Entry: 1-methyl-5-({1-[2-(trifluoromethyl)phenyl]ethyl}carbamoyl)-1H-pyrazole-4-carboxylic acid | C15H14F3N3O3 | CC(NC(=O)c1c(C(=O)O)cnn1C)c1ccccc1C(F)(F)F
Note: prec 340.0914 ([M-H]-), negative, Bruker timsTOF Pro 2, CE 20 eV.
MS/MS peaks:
strong (>30%): 296.1019 [C14H13F3N3O-] 340.0918 [C15H13F3N3O3-]
medium (5-30%): 144.0456 [C9H6NO-] 210.1045 236.0832 [C14H10N3O-]
weak (<5%): 81.0466 145.0269 [C7H4F3-] 148.0566 [C9H7FN-] 150.0676 [C7H8N3O-] 214.0489 [C10H7F3NO-] 256.0900
CCS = 174.3
